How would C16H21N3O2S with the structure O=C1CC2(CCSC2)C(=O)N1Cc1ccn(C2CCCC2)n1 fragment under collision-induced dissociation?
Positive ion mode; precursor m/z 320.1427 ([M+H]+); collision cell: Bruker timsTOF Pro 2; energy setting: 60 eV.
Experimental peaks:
{"mz": [81.0456, 85.0115, 99.0268, 127.0218, 144.0486, 172.0432],
 "intensity": [100, 3, 14, 6, 3, 3],
 "label": ["C4H5N2+", "C4H5S+", "C5H7S+", "C6H7OS+", "C6H10NOS+", "C7H10NO2S+"]}
Ion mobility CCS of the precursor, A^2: 176.9
